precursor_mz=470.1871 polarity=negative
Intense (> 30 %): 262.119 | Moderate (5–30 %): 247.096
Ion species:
[M-H]-
Give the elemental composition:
C23H29N5O4S
Q: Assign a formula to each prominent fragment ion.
262.119 C13H16N3O3-
Neutral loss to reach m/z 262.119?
C10H12N2OS
Functional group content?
methoxy; tertiary amine; urea; benzene ring; thiophene; pyrimidine
Structural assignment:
CCN(Cc1nc2cc(OC)c(OC)cc2c(=O)[nH]1)C(=O)NCCN1CCc2sccc2C1
Which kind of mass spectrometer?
Orbitrap ID-X
CE:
NCE 30%
